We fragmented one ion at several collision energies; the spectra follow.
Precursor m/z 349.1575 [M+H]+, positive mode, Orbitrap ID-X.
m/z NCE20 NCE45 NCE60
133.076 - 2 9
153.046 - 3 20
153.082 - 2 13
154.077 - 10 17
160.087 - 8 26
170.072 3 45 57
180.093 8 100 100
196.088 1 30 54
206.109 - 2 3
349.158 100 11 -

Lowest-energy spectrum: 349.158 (C16H19F2N6O+) on top. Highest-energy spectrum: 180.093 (C9H11FN3+) on top.
What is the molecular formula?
C16H18F2N6O
Tentative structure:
Cc1nc(N2CCN(c3ncnc(C4CC4)c3F)CC2)[nH]c(=O)c1F
